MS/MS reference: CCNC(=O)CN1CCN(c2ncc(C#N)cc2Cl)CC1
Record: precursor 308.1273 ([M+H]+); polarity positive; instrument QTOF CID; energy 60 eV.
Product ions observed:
136.991[100.0%] "C6H2ClN2+"|180.033[42.5%] "C8H7ClN3+"|206.047[35.3%] "C10H9ClN3+"|178.017[32.3%] "C8H5ClN3+"|154.017[21.7%] "C6H5ClN3+"|153.022[20.6%] "C7H6ClN2+"|98.085[20.5%] "C5H10N2+"|164.002[17.3%] "C7H3ClN3+"|82.066[15.1%] "C5H8N+"|191.025[14.3%]|144.057[14.3%]
CCS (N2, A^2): 177.9
